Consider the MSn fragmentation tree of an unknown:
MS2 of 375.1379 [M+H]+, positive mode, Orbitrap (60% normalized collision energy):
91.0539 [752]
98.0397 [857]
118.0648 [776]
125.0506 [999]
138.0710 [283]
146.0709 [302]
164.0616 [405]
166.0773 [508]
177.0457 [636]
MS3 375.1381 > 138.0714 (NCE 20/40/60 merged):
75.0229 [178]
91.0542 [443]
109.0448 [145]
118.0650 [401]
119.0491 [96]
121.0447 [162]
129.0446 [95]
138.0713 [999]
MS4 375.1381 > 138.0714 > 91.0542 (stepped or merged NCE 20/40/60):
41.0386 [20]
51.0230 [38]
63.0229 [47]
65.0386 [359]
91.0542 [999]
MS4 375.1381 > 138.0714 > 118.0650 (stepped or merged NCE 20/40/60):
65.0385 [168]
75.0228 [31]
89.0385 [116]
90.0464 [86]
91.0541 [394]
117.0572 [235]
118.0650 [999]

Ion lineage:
C17H17F2N6O2+ -(C9H8FN5O2)-> C8H9FN+ -(CH2FN)-> C7H7+
C17H17F2N6O2+ -(C9H8FN5O2)-> C8H9FN+ -(FH)-> C8H8N+
Q: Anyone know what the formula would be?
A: C17H16F2N6O2
Q: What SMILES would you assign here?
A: Cc1nnnn1-c1cc(NC(=O)NCC(O)c2ccc(F)cc2)ccc1F
